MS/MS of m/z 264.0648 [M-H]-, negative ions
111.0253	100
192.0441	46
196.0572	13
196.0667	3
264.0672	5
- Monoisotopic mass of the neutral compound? 265.0726
- Predicted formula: C11H11F4NO2
- Identify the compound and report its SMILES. CC(Oc1ccc(F)cc1)C(=O)NCC(F)(F)F
- MS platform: Bruker timsTOF Pro 2
- Which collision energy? 20 eV
- CCS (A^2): 161.4
